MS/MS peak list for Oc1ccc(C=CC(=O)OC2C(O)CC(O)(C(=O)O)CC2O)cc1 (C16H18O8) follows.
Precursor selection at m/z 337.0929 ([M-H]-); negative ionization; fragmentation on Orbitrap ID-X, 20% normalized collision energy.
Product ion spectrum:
173.045 100
163.040 18
337.091 5
155.035 4
